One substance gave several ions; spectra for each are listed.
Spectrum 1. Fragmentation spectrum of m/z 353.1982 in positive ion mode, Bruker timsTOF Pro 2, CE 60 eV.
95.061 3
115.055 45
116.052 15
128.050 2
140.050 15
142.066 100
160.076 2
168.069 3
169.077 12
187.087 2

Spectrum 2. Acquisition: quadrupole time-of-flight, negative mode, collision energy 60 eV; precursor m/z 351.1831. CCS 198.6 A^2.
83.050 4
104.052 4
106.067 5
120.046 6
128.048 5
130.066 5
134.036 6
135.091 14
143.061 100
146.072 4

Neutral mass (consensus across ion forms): 352.1909 from 353.1982 as [M+H]+; 352.1904 from 351.1831 as [M-H]-
formula: C20H24N4O2
fragments: from the [M+H]+ precursor, 169.077 C11H9N2+, 168.069 C11H8N2+, 142.066 C10H8N+, 140.050 C10H6N+, 116.052 C8H6N+
smiles: Cn1cc(C2OCCCC2CNc2nc3ccccc3cc2CO)cn1
